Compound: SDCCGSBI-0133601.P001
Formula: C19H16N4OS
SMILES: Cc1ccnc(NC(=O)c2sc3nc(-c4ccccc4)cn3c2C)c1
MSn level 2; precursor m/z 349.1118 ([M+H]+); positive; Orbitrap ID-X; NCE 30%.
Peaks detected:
135.0549 128 C7H7N2O+
173.0708 50
174.0786 41
215.0637 999 C12H11N2S+
241.0429 101 C13H9N2OS+
331.1010 46 C19H15N4S+
349.1113 236 C19H17N4OS+
